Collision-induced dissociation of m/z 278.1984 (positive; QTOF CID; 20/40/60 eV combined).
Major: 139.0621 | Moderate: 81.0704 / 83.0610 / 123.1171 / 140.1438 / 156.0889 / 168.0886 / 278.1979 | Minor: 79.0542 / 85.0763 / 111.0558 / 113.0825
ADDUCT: [M+H]+
NEUTRAL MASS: 277.1903
PRECURSOR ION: C14H24N5O+
FRAGMENTS: 168.0886 C6H10N5O+, 140.1438 C9H18N+, 139.0621 C5H7N4O+
FORMULA: C14H23N5O
RDBE: 6
GROUPS: urea
NAME: 3-(2-cyclohexylcyclopropyl)-1-(1,5-dimethyl-1H-1,2,3-triazol-4-yl)urea
SMILES: n1(C)nnc(NC(=O)NC2CC2C2CCCCC2)c1C
